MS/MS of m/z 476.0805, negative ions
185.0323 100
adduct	[M+HCOO]-
formula	C17H11F6N5O2
rdbe	12
smiles	n1(-c2ccc(C(F)(F)F)cc2)nnc(C(=O)NCc2ccc(OC(F)(F)F)cc2)n1
instrument	Orbitrap ID-X
collision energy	20% (normalized)
